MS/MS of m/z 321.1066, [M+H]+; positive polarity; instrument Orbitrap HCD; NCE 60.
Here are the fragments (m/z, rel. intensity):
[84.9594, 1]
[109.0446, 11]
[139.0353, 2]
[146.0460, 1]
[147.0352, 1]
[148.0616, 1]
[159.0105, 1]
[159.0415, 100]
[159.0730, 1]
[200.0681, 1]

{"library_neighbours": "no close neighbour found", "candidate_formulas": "C14H11F3N6 (-1.3 ppm), C12H20ClF3O4 (-2.8 ppm), C10H20Cl2F2N4O (+3.4 ppm), C13H18F2N2O3S (-4.0 ppm), C18H18ClFO2 (+4.3 ppm); 34 CHNOPSFCl formulas within 5 ppm", "formula": "C14H11F3N6", "groups": "benzene ring; pyrimidine; trifluoromethyl", "smiles": "FC(F)(F)c1cccc(CNc2cc(-n3cncn3)ncn2)c1", "name": "6-(1H-1,2,4-triazol-1-yl)-N-{[3-(trifluoromethyl)phenyl]methyl}pyrimidin-4-amine"}
